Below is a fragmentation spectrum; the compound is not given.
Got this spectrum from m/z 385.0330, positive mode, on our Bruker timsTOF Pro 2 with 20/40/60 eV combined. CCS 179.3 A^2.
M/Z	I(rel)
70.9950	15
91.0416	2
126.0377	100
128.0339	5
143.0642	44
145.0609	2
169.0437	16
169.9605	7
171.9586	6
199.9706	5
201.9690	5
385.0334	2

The [M+H]+ assignment implies a neutral mass of 385.0330 - 1.0073 = 384.0257 Da.
Allowing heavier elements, C14H17BrN4O2S fits at +0.4 ppm (RDBE 8).
Product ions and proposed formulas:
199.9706 C7H7BrNO+, loss of C7H11N3OS
169.9605 C6H5BrN+, loss of C8H13N3O2S
169.0437 C7H9N2OS+, loss of C7H9BrN2O
143.0642 C6H11N2S+, loss of C8H7BrN2O2
126.0377 C6H8NS+, loss of C8H10BrN3O2
Fragment-to-structure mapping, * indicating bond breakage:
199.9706 *Cc1cc(Br)cnc1OC
169.9605 *Cc1cc(Br)cnc1*
169.0437 *C(=O)NCc1csc(CC)n1
143.0642 *NCc1csc(CC)n1
The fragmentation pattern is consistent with c1(CC)nc(CNC(=O)NCc2cc(Br)cnc2OC)cs1, formula C14H17BrN4O2S.
